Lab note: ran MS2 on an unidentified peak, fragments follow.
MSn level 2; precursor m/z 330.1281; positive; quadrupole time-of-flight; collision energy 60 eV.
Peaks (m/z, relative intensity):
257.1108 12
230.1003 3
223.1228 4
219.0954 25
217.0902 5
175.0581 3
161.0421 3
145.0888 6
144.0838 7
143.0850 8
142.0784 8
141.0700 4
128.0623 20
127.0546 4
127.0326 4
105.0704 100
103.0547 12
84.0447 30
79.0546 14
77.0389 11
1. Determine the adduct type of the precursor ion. [M+H]+
2. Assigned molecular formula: C17H19N3O2S
3. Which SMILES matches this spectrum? Cc1cccc(Cc2sc(NC(=O)C3CCC(=O)N3)nc2C)c1
